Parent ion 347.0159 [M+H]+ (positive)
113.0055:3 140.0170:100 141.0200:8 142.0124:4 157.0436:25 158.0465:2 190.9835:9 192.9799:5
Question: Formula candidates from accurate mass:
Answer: C13H15O5PS2 (-3.6 ppm), C11H11Cl2F3N2O3 (-3.6 ppm), C8H13ClFN4O4PS (+5.4 ppm), C14H13Cl2FN2OS (-6.8 ppm), C11H8ClFN4O6 (-8.7 ppm); 140 CHNOPSFCl formulas within 10 ppm
Question: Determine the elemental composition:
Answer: C14H13Cl2FN2OS
Question: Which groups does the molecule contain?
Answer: amide, secondary amine, benzene ring, thiophene, aryl fluoride, aryl chloride
Question: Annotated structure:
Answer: CC(NCc1cc(C(N)=O)cs1)c1cc(F)c(Cl)cc1Cl
Question: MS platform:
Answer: Bruker timsTOF Pro 2
Question: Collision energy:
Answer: 20 eV
Question: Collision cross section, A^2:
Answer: 177.7
